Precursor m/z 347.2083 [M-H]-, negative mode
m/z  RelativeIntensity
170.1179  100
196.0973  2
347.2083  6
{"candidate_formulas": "C18H36O2S2 (-0.3 ppm), C12H29N8O2P (+1.3 ppm), C18H28N4O3 (-1.6 ppm), C13H28F4N4O2 (+2.1 ppm), C11H25FN10O2 (+2.8 ppm); 11 CHNOPSFCl formulas within 5 ppm", "formula": "C18H28N4O3", "smiles": "CC(NC(=O)Nc1ccc(C)nc1N(C)C)C1CC(C(=O)O)C1(C)C", "instrument": "Orbitrap ID-X", "collision_energy": "20% (normalized)"}
